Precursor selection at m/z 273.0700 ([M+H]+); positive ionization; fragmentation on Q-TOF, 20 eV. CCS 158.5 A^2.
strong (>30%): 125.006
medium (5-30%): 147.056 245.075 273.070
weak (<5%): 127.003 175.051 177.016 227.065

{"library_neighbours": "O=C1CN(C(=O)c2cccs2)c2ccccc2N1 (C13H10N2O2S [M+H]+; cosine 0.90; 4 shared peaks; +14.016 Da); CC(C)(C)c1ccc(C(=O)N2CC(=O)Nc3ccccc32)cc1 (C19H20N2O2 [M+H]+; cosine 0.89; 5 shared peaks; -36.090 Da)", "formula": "C14H12N2O2S", "fragments": "245.075 C13H13N2OS+, 227.065 C13H11N2S+, 175.051 C9H7N2O2+, 147.056 C8H7N2O+, 125.006 C6H5OS+", "smiles": "Cc1ccc(C(=O)N2CC(=O)Nc3ccccc32)s1"}
